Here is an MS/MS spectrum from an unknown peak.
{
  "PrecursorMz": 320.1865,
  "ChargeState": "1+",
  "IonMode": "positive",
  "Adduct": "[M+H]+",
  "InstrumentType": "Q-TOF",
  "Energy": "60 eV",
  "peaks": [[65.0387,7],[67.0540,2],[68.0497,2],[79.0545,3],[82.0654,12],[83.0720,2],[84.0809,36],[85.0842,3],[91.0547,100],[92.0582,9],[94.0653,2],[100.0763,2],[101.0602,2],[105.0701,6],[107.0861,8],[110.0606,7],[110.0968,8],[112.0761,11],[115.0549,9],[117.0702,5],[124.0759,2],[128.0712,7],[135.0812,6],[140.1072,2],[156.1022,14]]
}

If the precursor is [M+H]+, then M = 320.1865 - 1.0073 = 319.1792 Da.
My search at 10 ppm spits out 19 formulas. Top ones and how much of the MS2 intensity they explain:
C11H25N7O2S +0.6 ppm, 93%
C18H25NO4 +2.7 ppm, 95%
C12H26N5O3P +5.9 ppm, 93%
Fragment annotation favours C18H25NO4, with a +2.7 ppm error and RDBE of 7.
What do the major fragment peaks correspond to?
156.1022 C8H14NO2+, loss of C10H12O2
112.0761 C6H10NO+, loss of C12H16O3
91.0547 C7H7+, loss of C11H19NO4
84.0809 C5H10N+, loss of C13H16O4; tetrahydropyridinium (piperidine type)
82.0654 C5H8N+, loss of C13H18O4
Annotated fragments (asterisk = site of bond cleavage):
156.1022 *N1CCCC(C(=O)OCC)C1
91.0547 *c1cccc(C)c1
84.0809 *C1CCCN(*)C1
82.0654 *C1CCCN(*)C1
Match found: C18H25NO4 / CCOC(=O)C1CCCN(C(=O)C(C)Oc2cccc(C)c2)C1
The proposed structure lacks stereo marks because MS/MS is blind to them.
